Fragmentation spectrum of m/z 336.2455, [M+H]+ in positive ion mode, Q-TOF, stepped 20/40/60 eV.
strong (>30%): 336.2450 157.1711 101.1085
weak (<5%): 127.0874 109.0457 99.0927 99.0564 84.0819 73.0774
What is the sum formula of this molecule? C19H30FN3O. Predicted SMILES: CC(Cc1ccc(F)cc1)NC(=O)N1CCCN(C(C)(C)C)CC1.
